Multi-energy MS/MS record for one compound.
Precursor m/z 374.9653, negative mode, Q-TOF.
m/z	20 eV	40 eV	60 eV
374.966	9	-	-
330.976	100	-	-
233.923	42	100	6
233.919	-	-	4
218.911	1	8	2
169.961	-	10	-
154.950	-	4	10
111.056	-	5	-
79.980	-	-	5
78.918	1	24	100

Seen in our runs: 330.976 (C11H12BrN2O3S-) tops the low-energy scan, 78.918 (Br-) tops the high-energy scan.
ADDUCT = [M-H]-
FRAGMENTS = 330.976 C11H12BrN2O3S-, 233.923 C6H5BrNO2S-, 154.950 C6H4Br-, 78.918 Br-
FORMULA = C12H13BrN2O5S
SMILES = O=S(=O)(NC1CC(=O)N(C)C1)c1ccc(C(=O)O)cc1Br
NAME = 3-bromo-4-[(1-methyl-5-oxopyrrolidin-3-yl)sulfamoyl]benzoic acid
